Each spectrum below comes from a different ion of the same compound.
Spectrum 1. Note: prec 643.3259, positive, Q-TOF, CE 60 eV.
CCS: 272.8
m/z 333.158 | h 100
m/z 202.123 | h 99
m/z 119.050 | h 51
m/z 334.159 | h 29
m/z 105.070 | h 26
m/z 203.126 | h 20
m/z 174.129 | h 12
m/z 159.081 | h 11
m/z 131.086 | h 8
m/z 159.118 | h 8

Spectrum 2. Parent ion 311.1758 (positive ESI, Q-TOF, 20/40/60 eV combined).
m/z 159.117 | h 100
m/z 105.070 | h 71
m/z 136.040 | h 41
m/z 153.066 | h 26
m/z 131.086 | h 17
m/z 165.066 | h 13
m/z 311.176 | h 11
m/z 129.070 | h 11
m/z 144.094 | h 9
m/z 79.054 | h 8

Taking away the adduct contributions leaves 310.1683 from 643.3259 as [2M+Na]+, 310.1685 from 311.1758 as [M+H]+.
- Formula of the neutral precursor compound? C19H22N2O2
- Note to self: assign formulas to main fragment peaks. from the [2M+Na]+ precursor, 333.158 C19H22N2NaO2+, 202.123 C13H16NO+, 174.129 C12H16N+, 159.081 C11H11O+, 105.070 C8H9+
- 2D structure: o1nc(C(=O)N2CCCCC2c2ccc(C)cc2)cc1C1CC1
